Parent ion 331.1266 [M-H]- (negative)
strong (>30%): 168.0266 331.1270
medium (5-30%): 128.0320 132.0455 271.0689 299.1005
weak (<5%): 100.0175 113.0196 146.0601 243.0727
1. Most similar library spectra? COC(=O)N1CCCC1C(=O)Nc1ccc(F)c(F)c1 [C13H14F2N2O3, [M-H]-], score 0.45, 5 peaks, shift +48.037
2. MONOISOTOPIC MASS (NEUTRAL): 332.1336
3. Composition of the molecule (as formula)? C18H18F2N2O2
4. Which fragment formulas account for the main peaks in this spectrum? 299.1005 C17H13F2N2O-, 271.0689 C15H9F2N2O-, 168.0266 C8H4F2NO-, 132.0455 C8H6NO-, 128.0320 C6H4F2N-
5. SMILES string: COc1cccc2c1N(CC(=O)Nc1cc(F)cc(F)c1)CCC2
6. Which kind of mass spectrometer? Bruker timsTOF Pro 2
7. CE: 20/40/60 eV combined
8. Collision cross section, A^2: 177.8
